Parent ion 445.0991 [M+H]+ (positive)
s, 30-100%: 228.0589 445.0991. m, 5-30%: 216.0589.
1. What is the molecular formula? C20H20N4O4S2
2. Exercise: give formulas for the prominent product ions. 228.0589 C12H10N3S+; 216.0589 C11H10N3S+
3. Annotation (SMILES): COc1ccc(OC)c(S(=O)(=O)NCc2c(-c3ccccc3)nc3sc(C)nn23)c1
4. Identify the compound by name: 2,5-DIMETHOXY-N-({2-METHYL-6-PHENYLIMIDAZO[2,1-B][1,3,4]THIADIAZOL-5-YL}METHYL)BENZENE-1-SULFONAMIDE
5. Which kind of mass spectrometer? Orbitrap ID-X
6. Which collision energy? NCE 20%
